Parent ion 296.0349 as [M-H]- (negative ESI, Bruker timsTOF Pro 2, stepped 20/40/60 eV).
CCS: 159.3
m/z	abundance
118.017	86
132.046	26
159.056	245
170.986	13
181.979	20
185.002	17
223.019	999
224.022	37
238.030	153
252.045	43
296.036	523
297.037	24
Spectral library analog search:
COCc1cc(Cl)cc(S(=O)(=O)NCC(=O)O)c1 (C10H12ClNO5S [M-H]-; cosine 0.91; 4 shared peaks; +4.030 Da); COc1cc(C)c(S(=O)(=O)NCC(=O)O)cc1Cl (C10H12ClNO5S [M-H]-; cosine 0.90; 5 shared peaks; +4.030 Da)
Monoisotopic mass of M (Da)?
297.0419
MolecularFormula:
C11H11N3O5S
Ion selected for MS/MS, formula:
C11H10N3O5S-
Major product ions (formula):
252.045 C10H10N3O3S-, 238.030 C9H8N3O3S-, 223.019 C9H7N2O3S-, 159.056 C9H7N2O-, 118.017 C6H2N2O-
Structure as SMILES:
O=C(O)CNS(=O)(=O)c1cnc2onc(C3CC3)c2c1
